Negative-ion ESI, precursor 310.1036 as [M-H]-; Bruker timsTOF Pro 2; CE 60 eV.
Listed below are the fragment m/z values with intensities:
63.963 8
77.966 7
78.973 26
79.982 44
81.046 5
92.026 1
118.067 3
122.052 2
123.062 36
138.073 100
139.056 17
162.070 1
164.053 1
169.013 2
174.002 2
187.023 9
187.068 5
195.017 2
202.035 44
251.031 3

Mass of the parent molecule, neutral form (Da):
311.1104
Calculated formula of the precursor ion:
C14H17FN3O2S-
Write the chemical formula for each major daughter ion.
202.035 C8H9FNO2S-; 187.023 C8H8FO2S-; 123.062 C8H8F-; 79.982 H2NO2S-; 78.973 HNO2S-
Which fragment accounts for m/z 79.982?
H2NO2S-
What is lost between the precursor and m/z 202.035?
C6H8N2
What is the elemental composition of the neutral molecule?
C14H18FN3O2S
From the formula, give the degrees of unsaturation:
7
Detected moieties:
sulfonamide; benzene ring; pyrazole; aryl fluoride
In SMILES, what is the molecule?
Cc1cc(S(=O)(=O)NC(C)c2cnn(C)c2)cc(C)c1F
